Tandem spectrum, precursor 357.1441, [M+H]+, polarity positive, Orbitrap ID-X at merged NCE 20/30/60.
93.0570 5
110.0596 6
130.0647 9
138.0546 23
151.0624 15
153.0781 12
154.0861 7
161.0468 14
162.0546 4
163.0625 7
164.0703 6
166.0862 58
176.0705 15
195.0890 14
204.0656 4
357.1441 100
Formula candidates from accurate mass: C16H24ClF3O3 (+0.6 ppm), C19H20N2O5 (-1.1 ppm), C12H22F6N2OS (+3.1 ppm), C20H24N2S2 (-3.6 ppm), C12H25FN4O3S2 (+4.5 ppm); 37 CHNOPSFCl formulas within 5 ppm
Anyone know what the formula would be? C19H20N2O5
Q: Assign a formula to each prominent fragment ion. 176.0705 C10H10NO2+, 166.0862 C9H12NO2+, 161.0468 C9H7NO2+, 151.0624 C8H9NO2+, 138.0546 C7H8NO2+
SMILES: COc1ccc(NC(=O)COc2cccc3c2CCNC3=O)c(OC)c1
